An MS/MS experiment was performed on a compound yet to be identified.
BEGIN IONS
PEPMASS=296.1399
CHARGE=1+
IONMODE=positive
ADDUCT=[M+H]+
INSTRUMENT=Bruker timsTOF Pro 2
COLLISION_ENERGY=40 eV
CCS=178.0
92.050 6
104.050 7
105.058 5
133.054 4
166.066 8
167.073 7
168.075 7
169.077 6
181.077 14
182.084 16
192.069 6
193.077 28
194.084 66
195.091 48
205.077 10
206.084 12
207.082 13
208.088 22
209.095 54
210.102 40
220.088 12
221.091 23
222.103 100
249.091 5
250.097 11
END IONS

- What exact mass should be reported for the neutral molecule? 295.1321
- Elemental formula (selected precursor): C17H18N3O2+
- Peak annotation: 250.097 C15H12N3O+; 222.103 C14H12N3+; 220.088 C14H10N3+; 210.102 C13H12N3+; 208.088 C13H10N3+; 195.091 C13H11N2+; 194.084 C13H10N2+; 193.077 C13H9N2+
- Deduce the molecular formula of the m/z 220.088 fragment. C14H10N3+
- What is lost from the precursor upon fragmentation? C2H6O (ethanol) to 250.097
- Which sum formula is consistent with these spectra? C17H17N3O2
- Double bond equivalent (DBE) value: 11
- Groups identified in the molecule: amide, benzene ring, pyrazole
- SMILES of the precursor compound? CCOCC(=O)Nc1ccc(-n2ncc3ccccc32)cc1
